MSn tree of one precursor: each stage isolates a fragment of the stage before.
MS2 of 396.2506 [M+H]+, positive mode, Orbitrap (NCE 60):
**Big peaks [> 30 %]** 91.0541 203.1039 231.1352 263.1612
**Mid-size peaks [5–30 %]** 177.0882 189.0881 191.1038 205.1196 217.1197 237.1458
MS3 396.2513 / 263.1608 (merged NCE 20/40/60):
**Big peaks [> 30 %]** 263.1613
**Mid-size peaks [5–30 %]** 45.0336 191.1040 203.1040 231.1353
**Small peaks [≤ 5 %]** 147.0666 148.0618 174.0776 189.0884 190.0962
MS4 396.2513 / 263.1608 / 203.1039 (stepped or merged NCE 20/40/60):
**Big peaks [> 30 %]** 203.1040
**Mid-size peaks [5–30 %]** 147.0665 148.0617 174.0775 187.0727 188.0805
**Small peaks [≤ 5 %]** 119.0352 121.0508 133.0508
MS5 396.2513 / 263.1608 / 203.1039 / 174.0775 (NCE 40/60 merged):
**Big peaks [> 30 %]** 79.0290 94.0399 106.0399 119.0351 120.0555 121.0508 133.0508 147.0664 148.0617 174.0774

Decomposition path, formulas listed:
C21H30N7O+, minus C9H11N gives C12H19N6O+, minus C3H8O gives C9H11N6+, minus CH3N gives C8H8N5+
Which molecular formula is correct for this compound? C21H29N7O. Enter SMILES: COCCCNc1nc(N2CCN(Cc3ccccc3)CC2)nc2c1cnn2C.
